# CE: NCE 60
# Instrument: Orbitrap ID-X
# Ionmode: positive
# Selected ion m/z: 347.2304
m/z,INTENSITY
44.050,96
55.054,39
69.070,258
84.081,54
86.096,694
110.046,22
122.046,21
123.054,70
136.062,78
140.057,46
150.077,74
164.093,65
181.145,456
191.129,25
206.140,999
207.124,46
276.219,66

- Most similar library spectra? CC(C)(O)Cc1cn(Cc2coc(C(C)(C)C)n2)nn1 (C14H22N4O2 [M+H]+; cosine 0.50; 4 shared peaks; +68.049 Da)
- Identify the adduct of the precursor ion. [M+H]+
- Formulas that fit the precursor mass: C16H26N8O (+0.5 ppm), C20H33ClF2 (-2.2 ppm), C13H27FN8O2 (-2.8 ppm); 11 CHNOPSFCl formulas within 5 ppm
- Give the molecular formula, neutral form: C16H26N8O
- Which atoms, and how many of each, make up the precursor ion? C16H27N8O+
- Enter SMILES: CCC(C)C(C(=O)Nc1n[nH]c(CCC2CCCC2)n1)n1cnnn1
